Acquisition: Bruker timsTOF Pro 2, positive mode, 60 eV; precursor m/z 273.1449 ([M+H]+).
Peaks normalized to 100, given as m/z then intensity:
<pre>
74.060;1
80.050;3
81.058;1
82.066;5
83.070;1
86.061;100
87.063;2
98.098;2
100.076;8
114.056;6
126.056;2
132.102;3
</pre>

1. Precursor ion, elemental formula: C12H21N2O5+
2. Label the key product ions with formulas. 114.056 C5H8NO2+, 100.076 C5H10NO+, 86.061 C4H8NO+
3. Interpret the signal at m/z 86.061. C4H8NO+
4. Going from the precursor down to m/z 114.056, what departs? C7H13NO3
5. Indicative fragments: 100.076 = methylene-morpholinium
6. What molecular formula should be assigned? C12H20N2O5
7. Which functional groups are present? amide; lactam; alcohol; methoxy; morpholine; pyrrolidine
8. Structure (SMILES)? COC1CC(CO)N(C(=O)CN2CCOCC2=O)C1
